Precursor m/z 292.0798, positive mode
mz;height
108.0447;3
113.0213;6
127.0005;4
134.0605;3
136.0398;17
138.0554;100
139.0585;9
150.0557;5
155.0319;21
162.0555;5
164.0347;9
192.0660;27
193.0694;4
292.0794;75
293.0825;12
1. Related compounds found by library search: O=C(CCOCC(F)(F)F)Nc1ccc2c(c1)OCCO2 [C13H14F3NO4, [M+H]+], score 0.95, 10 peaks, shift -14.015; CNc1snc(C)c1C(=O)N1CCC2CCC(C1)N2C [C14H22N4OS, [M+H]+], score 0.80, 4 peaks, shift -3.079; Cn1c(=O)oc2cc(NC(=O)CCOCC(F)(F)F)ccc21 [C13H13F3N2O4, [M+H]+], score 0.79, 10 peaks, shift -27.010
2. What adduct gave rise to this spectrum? [M+H]+
3. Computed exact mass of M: 291.0718
4. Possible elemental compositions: C12H12F3NO4 (+2.3 ppm), C8H17ClF2N3O2P (+3.5 ppm), C9H19ClFNO4S (+6.1 ppm), C13H13F4NS (+7.0 ppm), C11H10FN7S (+7.8 ppm); 43 CHNOPSFCl formulas within 10 ppm
5. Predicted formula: C12H12F3NO4
6. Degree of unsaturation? 6
7. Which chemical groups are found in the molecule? amide; benzene ring; trifluoromethyl
8. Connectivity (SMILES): O=C(CCOCC(F)(F)F)Nc1ccc2c(c1)OCO2
9. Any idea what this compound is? N-(1,3-dioxaindan-5-yl)-3-(2,2,2-trifluoroethoxy)propanamide
10. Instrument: Bruker timsTOF Pro 2
11. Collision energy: 20 eV
12. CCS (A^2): 158.1
